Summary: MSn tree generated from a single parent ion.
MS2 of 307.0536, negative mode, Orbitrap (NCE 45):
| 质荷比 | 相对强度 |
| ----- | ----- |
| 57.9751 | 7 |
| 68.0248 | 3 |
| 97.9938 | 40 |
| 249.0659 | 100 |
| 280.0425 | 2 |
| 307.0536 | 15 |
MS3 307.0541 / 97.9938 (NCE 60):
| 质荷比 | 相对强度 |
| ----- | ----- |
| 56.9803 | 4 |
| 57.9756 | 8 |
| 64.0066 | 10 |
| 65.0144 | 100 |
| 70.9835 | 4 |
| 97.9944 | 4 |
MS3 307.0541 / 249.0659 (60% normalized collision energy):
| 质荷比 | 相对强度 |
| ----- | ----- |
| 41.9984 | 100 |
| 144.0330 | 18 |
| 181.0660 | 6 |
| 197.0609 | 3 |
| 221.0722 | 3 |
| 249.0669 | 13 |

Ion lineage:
C17H11N2O2S-, minus C14H9O2 gives C3H2N2S-
C17H11N2O2S-, minus C2H2S gives C15H9N2O2-
1. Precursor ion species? [M-H]-
2. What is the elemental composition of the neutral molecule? C17H12N2O2S
3. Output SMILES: C(=O)(Nc1nccs1)c1ccc(C(=O)c2ccccc2)cc1
4. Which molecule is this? 4-benzoyl-N-(1,3-thiazol-2-yl)benzamide
